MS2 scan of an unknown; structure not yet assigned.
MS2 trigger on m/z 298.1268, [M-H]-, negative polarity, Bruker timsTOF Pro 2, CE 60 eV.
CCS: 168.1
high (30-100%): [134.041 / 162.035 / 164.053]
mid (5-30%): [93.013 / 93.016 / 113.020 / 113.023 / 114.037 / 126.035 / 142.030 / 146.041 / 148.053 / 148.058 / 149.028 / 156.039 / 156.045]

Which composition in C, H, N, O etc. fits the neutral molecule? C15H19F2NO3. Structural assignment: O=C(CCc1cc(F)ccc1F)NCC1(O)CCOCC1.
